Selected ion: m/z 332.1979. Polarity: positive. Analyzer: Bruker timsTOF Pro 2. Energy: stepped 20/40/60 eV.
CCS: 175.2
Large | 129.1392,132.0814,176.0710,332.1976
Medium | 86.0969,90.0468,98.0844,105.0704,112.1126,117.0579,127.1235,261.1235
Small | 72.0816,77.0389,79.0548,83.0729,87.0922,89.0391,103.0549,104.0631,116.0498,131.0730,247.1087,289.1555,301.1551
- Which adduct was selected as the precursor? [M+H]+
- Computed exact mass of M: 331.1896
- Molecular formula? C18H25N3O3
- Any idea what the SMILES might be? C1(CC)CN(C)CCN1C(=O)Cc1ccc(N2CCOC2=O)cc1
